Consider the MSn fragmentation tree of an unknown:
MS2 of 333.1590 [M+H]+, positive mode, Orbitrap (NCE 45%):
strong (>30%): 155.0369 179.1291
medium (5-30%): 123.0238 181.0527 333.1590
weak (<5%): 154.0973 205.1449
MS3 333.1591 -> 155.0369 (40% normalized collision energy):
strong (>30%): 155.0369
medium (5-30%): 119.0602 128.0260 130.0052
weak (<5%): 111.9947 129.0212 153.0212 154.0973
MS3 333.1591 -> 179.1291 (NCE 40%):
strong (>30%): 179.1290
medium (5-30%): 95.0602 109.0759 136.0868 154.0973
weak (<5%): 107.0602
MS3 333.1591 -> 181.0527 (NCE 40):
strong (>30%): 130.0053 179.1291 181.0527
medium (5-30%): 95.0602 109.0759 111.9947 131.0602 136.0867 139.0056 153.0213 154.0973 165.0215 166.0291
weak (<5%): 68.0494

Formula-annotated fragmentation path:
C16H22ClN6+ -(C9H14N4)-> C7H8ClN2+
C16H22ClN6+ -(C7H7ClN2)-> C9H15N4+
C16H22ClN6+ -(C7H12N4)-> C9H10ClN2+
{"formula": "C16H21ClN6", "smiles": "n1cc(Cl)ccc1N1CCN(c2nc(C)cc(N(C)C)n2)CC1"}
